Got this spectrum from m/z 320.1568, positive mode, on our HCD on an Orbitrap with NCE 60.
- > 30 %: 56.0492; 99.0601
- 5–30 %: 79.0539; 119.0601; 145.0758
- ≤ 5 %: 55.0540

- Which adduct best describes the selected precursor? [M+H]+
- Identify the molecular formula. C17H19F2N3O
- Functional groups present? amide, benzene ring, imidazole
- Annotation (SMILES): c12ccccc1n(C1CN(C(=O)C3CCC(F)(F)CC3)C1)cn2
